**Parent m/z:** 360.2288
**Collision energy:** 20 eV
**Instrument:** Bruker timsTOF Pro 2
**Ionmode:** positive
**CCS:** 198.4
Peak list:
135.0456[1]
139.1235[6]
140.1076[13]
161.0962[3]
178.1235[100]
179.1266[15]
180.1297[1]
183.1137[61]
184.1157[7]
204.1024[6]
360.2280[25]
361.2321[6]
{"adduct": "[M+H]+", "candidate_formulas": "C20H29N3O3 (+1.8 ppm), C10H27F2N9O3 (+2.9 ppm), C16H25N9O (+9.2 ppm); 28 CHNOPSFCl formulas within 10 ppm", "formula": "C20H29N3O3", "precursor_ion": "C20H30N3O3+", "rdbe": "8", "smiles": "CNC(=O)C1CCC(NC(=O)N2CCC(c3ccc(OC)cc3)C2)CC1"}
